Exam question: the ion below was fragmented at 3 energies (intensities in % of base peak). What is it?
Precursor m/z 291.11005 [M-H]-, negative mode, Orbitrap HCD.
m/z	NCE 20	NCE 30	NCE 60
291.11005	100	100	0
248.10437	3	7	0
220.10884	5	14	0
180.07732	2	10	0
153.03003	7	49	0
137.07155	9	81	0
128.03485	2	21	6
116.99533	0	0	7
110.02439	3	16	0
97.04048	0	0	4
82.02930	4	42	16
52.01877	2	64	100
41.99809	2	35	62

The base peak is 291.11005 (C13H15N4O4-) when the collision energy is low and 52.01877 (C3H2N-) when it is high.
fragments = 220.10884 C11H14N3O2-; 180.07732 C8H10N3O2-; 153.03003 C6H5N2O3-; 137.07155 C7H9N2O-; 110.02439 C5H4NO2-; 82.02930 C4H4NO-; 52.01877 C3H2N-; 41.99809 CNO-
formula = C13H16N4O4
smiles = CCCn1nc(C(=O)NC2CCC(=O)NC2=O)ccc1=O
